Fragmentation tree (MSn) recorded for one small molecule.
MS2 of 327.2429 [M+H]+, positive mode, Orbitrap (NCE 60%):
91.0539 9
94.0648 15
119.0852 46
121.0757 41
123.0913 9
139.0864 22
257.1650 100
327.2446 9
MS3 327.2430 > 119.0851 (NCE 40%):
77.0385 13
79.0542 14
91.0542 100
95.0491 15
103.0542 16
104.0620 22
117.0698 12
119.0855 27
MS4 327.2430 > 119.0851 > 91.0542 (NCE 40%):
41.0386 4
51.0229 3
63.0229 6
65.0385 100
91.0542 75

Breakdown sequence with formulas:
C21H31N2O+ -(C12H20N2O)-> C9H11+ -(C2H4)-> C7H7+
1. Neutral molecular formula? C21H30N2O
2. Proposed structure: CCC(CC)Nc1cc(C)nc(Oc2c(C)cc(C)cc2C)c1C
